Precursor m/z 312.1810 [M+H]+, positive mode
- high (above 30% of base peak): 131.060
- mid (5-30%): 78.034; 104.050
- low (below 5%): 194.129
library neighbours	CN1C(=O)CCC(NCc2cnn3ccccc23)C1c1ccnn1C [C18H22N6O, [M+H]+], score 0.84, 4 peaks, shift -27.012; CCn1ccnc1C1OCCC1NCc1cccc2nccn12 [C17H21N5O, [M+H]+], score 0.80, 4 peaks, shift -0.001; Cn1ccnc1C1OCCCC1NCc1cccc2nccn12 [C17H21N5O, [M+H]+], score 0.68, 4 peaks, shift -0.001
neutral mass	311.1746
candidate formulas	C17H29NS2 (-1.3 ppm), C17H21N5O (-2.8 ppm), C17H26FNOS (+5.8 ppm), C9H22FN7O4 (+6.4 ppm); 19 CHNOPSFCl formulas within 10 ppm
formula	C17H21N5O
fragments	131.060 C8H7N2+; 104.050 C7H6N+; 78.034 C5H4N+
name	(2S,3S)-2-(1-ethyl-1H-imidazol-2-yl)-N-({pyrazolo[1,5-a]pyridin-3-yl}methyl)oxolan-3-amine
smiles	C1COC(c2nccn2CC)C1NCc1cnn2ccccc12
instrument	Bruker timsTOF Pro 2
collision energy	stepped 20/40/60 eV
ccs	171.2
